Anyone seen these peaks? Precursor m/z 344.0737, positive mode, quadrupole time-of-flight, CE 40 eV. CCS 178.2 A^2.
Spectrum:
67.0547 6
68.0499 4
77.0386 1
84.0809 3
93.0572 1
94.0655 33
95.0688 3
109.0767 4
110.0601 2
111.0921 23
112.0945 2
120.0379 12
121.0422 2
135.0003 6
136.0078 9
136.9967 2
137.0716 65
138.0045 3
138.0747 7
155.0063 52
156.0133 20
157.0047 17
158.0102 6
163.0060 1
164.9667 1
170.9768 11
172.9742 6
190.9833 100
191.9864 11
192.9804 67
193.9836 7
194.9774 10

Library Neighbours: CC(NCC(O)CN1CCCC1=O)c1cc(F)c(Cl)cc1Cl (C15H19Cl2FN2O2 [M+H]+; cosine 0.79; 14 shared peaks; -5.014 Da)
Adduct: [M+H]+
Neutral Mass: 343.0654
Candidate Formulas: C15H16Cl2FN3O (+2.9 ppm), C19H12F3NS (+6.3 ppm), C12H20Cl2FN3OS (-7.0 ppm), C11H16F3N3O2S2 (+8.2 ppm); 95 CHNOPSFCl formulas within 10 ppm
Formula: C15H16Cl2FN3O
Fragments: 190.9833 C8H6Cl2F+; 155.0063 C8H5ClF+; 137.0716 C7H9N2O+
Groups: nitrile, urea, benzene ring, piperidine, aryl fluoride, aryl chloride
Name: 4-cyano-N-[1-(2,4-dichloro-5-fluorophenyl)ethyl]piperidine-1-carboxamide
Smiles: CC(NC(=O)N1CCC(C#N)CC1)c1cc(F)c(Cl)cc1Cl
